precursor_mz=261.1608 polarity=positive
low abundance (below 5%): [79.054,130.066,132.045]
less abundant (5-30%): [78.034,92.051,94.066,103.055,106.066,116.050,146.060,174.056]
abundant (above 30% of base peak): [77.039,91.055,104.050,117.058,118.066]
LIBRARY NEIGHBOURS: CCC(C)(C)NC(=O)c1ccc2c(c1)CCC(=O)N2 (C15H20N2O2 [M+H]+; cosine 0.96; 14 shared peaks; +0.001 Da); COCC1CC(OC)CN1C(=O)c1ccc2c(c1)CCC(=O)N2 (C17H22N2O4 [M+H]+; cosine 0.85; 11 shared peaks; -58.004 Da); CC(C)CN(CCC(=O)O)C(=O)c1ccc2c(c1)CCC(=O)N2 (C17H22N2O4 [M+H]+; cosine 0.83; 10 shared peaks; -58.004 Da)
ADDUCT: [M+H]+
FORMULA: C15H20N2O2
FRAGMENTS: 118.066 C8H8N+; 117.058 C8H7N+; 104.050 C7H6N+; 91.055 C7H7+; 77.039 C6H5+
DIAGNOSTIC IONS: 91.055 = benzyl/tropylium; 77.039 = phenyl
RDBE: 7
SMILES: CCC(CC)NC(=O)c1ccc2c(c1)CCC(=O)N2
INSTRUMENT: Bruker timsTOF Pro 2
COLLISION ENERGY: 60 eV
